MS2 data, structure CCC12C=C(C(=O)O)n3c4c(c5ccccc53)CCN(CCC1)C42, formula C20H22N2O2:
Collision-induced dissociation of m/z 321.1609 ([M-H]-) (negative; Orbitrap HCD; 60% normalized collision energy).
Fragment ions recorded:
30-100%: 142.066 169.077. 5-30%: 44.998 167.061 168.069 245.109 275.155 277.171.
